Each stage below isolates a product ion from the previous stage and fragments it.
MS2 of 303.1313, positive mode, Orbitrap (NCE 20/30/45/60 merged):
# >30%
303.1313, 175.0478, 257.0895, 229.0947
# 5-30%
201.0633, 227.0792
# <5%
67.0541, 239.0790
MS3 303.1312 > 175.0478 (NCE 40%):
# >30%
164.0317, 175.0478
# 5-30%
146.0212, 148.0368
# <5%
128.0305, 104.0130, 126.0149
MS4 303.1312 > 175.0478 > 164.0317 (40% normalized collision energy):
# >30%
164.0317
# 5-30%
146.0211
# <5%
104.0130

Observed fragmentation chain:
C14H18F3N2O2+ -(C7H12O2)-> C7H6F3N2+
{"adduct": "[M+H]+", "formula": "C14H17F3N2O2", "smiles": "CCOC(=O)C1CCN(c2ccc(C(F)(F)F)cn2)CC1"}
